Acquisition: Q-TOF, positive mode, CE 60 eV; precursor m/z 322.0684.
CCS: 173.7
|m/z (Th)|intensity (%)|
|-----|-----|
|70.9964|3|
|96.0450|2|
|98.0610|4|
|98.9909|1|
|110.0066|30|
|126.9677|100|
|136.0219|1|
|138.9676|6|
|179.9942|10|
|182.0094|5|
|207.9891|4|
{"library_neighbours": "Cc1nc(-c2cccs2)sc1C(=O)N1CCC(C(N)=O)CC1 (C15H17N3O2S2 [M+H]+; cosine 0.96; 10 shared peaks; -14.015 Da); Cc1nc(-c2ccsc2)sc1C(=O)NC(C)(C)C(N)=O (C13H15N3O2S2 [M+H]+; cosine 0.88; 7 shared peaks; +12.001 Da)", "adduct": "[M+H]+", "formula": "C14H15N3O2S2", "fragments": "207.9891 C9H6NOS2+, 182.0094 C8H8NS2+, 179.9942 C8H6NS2+, 110.0066 C5H4NS+, 98.0610 C5H8NO+", "smiles": "Cc1nc(-c2cccs2)sc1C(=O)N1CCC(C(N)=O)C1"}
